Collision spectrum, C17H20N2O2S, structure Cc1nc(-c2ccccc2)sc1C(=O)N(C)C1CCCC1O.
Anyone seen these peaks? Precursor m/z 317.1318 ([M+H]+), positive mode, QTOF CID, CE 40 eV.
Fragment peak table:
202.0329 100 C11H8NOS+
176.0537 71 C10H10NS+
174.0381 49 C10H8NS+
121.0111 48
317.1329 34 C17H21N2O2S+
233.0750 32 C12H13N2OS+
104.0501 14 C7H6N+
96.0811 8 C6H10N+
114.0918 8 C6H12NO+
70.9951 3
98.0969 3 C6H12N+
85.0653 2 C5H9O+
116.1073 2 C6H14NO+
CCS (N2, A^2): 177.3
